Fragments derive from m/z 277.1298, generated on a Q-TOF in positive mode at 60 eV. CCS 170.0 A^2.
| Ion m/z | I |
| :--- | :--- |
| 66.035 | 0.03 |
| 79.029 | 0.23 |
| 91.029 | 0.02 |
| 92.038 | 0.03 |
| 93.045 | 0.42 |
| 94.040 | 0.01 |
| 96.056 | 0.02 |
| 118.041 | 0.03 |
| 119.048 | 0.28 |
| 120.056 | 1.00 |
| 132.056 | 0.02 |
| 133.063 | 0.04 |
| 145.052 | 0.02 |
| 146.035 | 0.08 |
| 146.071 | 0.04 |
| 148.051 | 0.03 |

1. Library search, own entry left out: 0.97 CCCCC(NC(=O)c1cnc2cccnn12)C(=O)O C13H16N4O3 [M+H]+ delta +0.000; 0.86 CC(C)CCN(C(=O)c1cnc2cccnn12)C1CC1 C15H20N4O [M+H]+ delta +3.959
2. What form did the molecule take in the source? [M+H]+
3. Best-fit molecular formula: C13H16N4O3
4. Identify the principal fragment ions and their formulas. 148.051 C7H6N3O+; 146.035 C7H4N3O+; 120.056 C6H6N3+
5. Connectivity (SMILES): CC(C)CC(NC(=O)c1cnc2cccnn12)C(=O)O
